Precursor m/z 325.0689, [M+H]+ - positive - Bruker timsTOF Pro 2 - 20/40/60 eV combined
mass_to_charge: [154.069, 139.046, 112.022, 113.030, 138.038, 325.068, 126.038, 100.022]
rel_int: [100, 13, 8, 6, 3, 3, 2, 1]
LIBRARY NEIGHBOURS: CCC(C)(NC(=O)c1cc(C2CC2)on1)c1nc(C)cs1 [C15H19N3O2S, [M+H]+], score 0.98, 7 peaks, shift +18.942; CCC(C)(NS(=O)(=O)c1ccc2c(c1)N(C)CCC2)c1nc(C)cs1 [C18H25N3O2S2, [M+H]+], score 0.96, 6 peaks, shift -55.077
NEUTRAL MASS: 324.0602
FORMULA: C14H16N2O3S2
GROUPS: carboxylic acid; amide; thiophene; thiazole
SMILES: CCC(C)(NC(=O)c1ccc(C(=O)O)s1)c1nc(C)cs1
NAME: 5-{[2-(4-methyl-1,3-thiazol-2-yl)butan-2-yl]carbamoyl}thiophene-2-carboxylic acid
